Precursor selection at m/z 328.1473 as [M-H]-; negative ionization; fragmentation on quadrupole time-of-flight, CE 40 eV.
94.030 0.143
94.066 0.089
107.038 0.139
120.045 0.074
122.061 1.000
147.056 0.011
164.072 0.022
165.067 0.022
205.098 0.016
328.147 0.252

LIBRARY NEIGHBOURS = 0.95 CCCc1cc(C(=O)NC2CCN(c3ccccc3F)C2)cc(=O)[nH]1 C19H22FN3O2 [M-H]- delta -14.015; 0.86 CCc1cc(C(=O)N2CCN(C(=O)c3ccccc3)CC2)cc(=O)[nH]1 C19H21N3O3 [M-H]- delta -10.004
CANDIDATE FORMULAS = C10H22ClF2N7O (+1.0 ppm), C18H20FN3O2 (+1.9 ppm), C13H21ClFN7 (+4.5 ppm), C13H29ClNO4P (+7.0 ppm); 41 CHNOPSFCl formulas within 10 ppm
FORMULA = C18H20FN3O2
PRECURSOR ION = C18H19FN3O2-
FRAGMENTS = 122.061 C7H8NO-; 120.045 C7H6NO-; 107.038 C6H5NO-; 94.066 C6H8N-; 94.030 C5H4NO-
SMILES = CCc1cc(C(=O)NC2CCN(c3ccccc3F)C2)cc(=O)[nH]1
